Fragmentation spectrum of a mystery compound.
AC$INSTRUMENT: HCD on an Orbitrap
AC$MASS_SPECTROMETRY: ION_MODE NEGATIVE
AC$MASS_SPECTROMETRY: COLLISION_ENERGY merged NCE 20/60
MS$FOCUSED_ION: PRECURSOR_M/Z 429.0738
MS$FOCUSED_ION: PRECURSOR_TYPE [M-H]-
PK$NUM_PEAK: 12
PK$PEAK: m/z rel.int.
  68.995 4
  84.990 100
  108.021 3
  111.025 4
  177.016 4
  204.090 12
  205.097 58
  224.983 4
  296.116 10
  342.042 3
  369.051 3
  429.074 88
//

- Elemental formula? C18H17F3N2O5S
- In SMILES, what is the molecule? COC(=O)N1CCc2ccc(NS(=O)(=O)c3ccc(OC(F)(F)F)cc3)cc2C1
